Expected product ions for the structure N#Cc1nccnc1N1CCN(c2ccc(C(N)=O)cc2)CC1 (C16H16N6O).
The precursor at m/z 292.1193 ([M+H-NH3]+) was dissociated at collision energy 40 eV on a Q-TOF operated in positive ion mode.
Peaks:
Major (30-100%): 91.054 / 117.057 / 118.042 / 131.073 / 146.060 / 147.067 / 173.082 / 292.120
Ion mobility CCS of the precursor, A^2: 168.3
